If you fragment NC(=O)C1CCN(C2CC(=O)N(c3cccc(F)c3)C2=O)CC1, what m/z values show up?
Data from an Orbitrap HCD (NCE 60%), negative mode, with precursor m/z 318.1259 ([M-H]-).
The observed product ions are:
abundant: [41.9980,67.0295,127.0868]
less abundant: [109.0400,110.0405,162.0351,191.0382]
